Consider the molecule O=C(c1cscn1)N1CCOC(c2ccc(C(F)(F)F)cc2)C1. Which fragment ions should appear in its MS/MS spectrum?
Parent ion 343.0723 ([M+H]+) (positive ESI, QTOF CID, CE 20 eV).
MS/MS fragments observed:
111.9860:15 155.0284:100 156.0126:8 157.0235:6 197.0573:3 214.0846:52 323.0647:3 325.0616:3 343.0730:79
CCS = 175.2
